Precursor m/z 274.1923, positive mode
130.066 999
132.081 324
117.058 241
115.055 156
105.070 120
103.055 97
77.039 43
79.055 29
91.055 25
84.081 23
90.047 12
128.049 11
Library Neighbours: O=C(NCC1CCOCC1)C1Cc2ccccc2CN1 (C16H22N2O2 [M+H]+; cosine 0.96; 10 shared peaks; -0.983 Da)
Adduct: [M+H]+
Neutral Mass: 273.1841
Candidate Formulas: C13H24FN3O2 (-0.8 ppm), C14H28NO2P (-2.7 ppm), C16H23N3O (+3.3 ppm), C11H23F4N3 (+8.1 ppm); 7 CHNOPSFCl formulas within 10 ppm
Formula: C16H23N3O
Groups: amide; secondary amine; benzene ring; pyrrolidine
Smiles: CNCC1CCN(C(=O)C2Cc3ccccc3CN2)C1
Instrument: Bruker timsTOF Pro 2
Collision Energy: 60 eV
Ccs: 167.3
